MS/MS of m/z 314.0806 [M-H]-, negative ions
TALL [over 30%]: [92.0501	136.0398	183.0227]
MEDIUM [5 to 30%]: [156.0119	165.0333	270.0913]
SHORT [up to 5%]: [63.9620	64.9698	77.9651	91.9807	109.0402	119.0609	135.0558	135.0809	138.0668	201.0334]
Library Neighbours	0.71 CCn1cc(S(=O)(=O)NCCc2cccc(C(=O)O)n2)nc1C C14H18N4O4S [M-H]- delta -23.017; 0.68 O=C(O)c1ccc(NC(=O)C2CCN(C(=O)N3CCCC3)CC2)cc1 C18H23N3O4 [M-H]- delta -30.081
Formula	C12H17N3O5S
Precursor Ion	C12H16N3O5S-
Fragments	183.0227 C7H7N2O2S-, 136.0398 C7H6NO2-, 92.0501 C6H6N-
Groups	carboxylic acid, sulfonamide, pyridine, morpholine
Smiles	O=C(O)c1cccc(CCNS(=O)(=O)N2CCOCC2)n1
Instrument	Orbitrap ID-X
Collision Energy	30% (normalized)
